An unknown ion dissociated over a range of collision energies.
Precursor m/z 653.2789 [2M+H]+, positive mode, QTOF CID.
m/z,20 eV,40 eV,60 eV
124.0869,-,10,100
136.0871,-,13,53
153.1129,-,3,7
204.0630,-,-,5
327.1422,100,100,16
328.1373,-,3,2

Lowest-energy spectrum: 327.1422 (C15H18F3N4O+) on top. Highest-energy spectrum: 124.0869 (C6H10N3+) on top.
Q: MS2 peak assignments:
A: 327.1422 C15H18F3N4O+; 136.0871 C7H10N3+; 124.0869 C6H10N3+
Q: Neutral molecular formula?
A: C15H17F3N4O
Q: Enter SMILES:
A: Cn1c(CNC(CO)c2cc(F)c(F)c(F)c2)nnc1C1CC1
